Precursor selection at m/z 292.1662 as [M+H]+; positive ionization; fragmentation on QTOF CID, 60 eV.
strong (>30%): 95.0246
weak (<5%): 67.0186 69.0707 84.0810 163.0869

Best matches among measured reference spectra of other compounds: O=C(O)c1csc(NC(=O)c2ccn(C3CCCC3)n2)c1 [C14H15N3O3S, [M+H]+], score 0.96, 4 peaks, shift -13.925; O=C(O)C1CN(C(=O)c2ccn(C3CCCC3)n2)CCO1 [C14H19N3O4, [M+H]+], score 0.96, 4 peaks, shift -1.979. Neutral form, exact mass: 291.1583. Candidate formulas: C15H21N3O3 (+2.2 ppm), C13H26NO4P (-3.5 ppm), C10H21F4N3O2 (+6.6 ppm), C15H21F4N (-7.2 ppm); 14 CHNOPSFCl formulas within 10 ppm. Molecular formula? C15H21N3O3. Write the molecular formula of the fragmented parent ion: C15H22N3O3+. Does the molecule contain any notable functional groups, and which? carboxylic acid, amide, pyrazole. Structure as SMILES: O=C(NC1(C(=O)O)CCCC1)c1ccn(C2CCCC2)n1. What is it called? 1-(1-cyclopentyl-1H-pyrazole-3-amido)cyclopentane-1-carboxylic acid.
